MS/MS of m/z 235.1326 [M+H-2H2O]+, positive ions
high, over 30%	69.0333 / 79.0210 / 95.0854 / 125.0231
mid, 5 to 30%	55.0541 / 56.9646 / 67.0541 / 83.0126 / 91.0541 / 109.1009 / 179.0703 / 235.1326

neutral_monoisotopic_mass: 270.1467. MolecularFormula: C14H22O5. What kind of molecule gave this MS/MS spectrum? Pyrans / Pyranones and derivatives. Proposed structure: Cc1c(O)cc(CC(O)C(C)C(O)C(C)C)oc1=O. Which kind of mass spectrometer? Orbitrap ID-X, MSn scans merged into one pseudo-MS2. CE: NCE 20/30/40/60 merged.
